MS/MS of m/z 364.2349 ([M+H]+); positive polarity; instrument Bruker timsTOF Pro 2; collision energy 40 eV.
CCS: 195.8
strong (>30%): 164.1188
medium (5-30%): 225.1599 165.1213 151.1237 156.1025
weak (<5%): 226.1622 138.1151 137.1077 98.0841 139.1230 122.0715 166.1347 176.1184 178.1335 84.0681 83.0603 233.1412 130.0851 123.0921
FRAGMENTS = 225.1599 C12H21N2O2+, 164.1188 C9H14N3+, 156.1025 C8H14NO2+, 151.1237 C9H15N2+, 138.1151 C8H14N2+
FORMULA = C18H29N5O3
GROUPS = amide; lactam; tertiary amine; piperazine; pyrazole
SMILES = C1CN(C2CCCN(c3cc(C)nn3C)C2=O)CCN1C(=O)COCC
